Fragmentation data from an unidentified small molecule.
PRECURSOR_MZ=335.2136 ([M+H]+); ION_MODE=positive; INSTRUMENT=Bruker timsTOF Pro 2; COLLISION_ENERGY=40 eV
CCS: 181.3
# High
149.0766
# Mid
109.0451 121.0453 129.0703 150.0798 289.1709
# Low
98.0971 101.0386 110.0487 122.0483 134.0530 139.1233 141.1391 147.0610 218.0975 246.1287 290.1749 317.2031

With [M+H]+ as the ion type, we get M = 335.2136 - 1.0073 = 334.2063.
The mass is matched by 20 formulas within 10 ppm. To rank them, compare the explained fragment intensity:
C19H27FN2O2 +2.0 ppm, 85%
C12H24F2N8O +6.6 ppm, 23%
C14H25F3N6 -8.8 ppm, 18%
C12H27FN8S -0.1 ppm, 16%
C17H26F4N2 +9.3 ppm, 16%
Looks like C19H27FN2O2 is the answer: fragments fit, +2.0 ppm, RDBE 7.
Product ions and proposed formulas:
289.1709 C17H22FN2O+, loss of C2H6O
246.1287 C15H17FNO+, loss of C4H11NO
218.0975 C13H13FNO+, loss of C6H15NO
149.0766 C10H10F+, loss of C9H18N2O2
147.0610 C10H8F+, loss of C9H20N2O2
134.0530 C9H7F+, loss of C10H21N2O2
129.0703 C10H9+, loss of C9H19FN2O2
121.0453 C8H6F+, loss of C11H22N2O2
109.0451 C7H6F+, loss of C12H22N2O2; fluorobenzyl
Best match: CC(C)(O)CN1CCN(C(=O)C2(c3cccc(F)c3)CCC2)CC1 [C19H27FN2O2]
